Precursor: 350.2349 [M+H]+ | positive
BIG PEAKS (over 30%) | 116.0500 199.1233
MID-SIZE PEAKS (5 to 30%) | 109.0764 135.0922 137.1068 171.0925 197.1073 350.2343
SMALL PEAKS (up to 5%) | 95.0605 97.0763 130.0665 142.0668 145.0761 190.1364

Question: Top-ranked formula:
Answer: C21H27N5
Question: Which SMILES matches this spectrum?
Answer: Cc1cn2c(n1)CCC(NC1CCN(Cc3ccc(C#N)cc3)CC1)C2
Question: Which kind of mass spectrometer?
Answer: Bruker timsTOF Pro 2
Question: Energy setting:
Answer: 40 eV
Question: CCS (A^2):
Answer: 182.7
